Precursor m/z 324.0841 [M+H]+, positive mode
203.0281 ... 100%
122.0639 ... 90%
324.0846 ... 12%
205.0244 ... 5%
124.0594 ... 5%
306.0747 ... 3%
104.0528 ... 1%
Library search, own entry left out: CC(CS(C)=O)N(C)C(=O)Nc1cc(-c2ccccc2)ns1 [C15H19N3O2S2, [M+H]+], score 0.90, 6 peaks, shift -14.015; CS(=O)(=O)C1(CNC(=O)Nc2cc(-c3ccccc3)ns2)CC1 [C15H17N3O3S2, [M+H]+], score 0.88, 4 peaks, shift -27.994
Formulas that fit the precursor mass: C22H13NS (-0.1 ppm), C14H17N3O2S2 (+1.9 ppm), C10H15ClFN5O4 (-8.8 ppm); 68 CHNOPSFCl formulas within 10 ppm
Which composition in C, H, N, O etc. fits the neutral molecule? C14H17N3O2S2
Which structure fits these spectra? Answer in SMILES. CC(CS(C)=O)NC(=O)Nc1cc(-c2ccccc2)ns1
Structure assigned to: 3-(1-methanesulfinylpropan-2-yl)-1-(3-phenyl-1,2-thiazol-5-yl)urea
Instrument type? Bruker timsTOF Pro 2
Which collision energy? 20 eV
CCS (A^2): 174.1
